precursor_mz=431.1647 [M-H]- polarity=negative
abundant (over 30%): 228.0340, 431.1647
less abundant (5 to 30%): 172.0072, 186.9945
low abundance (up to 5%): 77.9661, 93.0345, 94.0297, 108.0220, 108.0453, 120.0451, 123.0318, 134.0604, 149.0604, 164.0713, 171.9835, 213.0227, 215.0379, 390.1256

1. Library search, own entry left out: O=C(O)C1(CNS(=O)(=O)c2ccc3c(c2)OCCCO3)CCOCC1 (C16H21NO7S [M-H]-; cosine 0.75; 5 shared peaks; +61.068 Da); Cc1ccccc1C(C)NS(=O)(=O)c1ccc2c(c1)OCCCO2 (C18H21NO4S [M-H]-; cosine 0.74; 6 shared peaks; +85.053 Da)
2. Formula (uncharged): C22H28N2O5S
3. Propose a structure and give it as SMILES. O=S(=O)(NCc1ccccc1CN1CCC(O)CC1)c1cccc2c1OCCCO2
4. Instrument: Bruker timsTOF Pro 2
5. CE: 20/40/60 eV combined
6. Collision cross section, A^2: 200.0
